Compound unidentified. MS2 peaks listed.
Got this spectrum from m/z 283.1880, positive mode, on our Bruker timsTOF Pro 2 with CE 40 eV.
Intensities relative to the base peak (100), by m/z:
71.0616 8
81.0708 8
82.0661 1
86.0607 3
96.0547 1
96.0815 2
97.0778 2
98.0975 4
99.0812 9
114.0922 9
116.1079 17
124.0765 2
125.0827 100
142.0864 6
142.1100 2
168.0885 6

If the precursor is [M+H]+, then M = 283.1880 - 1.0073 = 282.1807 Da.
Note: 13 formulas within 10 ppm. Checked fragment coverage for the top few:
C12H22N6O2 +1.1 ppm, 100%
C9H23FN6O3 -3.0 ppm, 29%
C10H27N4O3P -4.8 ppm, 33%
C10H21F3N6 +9.7 ppm, 19%
Fragment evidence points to C12H22N6O2; deviation +1.1 ppm, 5 rings plus double bonds.
Diagnostic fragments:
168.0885 C6H10N5O+, loss of C6H13NO
142.0864 C7H12NO2+, loss of C5H11N5
125.0827 C5H9N4+, loss of C7H14N2O2
116.1079 C6H14NO+, loss of C6H9N5O
114.0922 C6H12NO+, loss of C6H11N5O
99.0812 C6H11O+, loss of C6H12N6O
98.0975 C6H12N+, loss of C6H11N5O2
81.0708 C6H9+, loss of C6H14N6O2
71.0616 C3H7N2+, loss of C9H16N4O2
Here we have N-{[5-(dimethylamino)-4H-1,2,4-triazol-3-yl]methyl}-2-(hydroxymethyl)-2-methylpyrrolidine-1-carboxamide, C12H22N6O2, whose SMILES is CN(C)c1nnc(CNC(=O)N2CCCC2(C)CO)[nH]1.
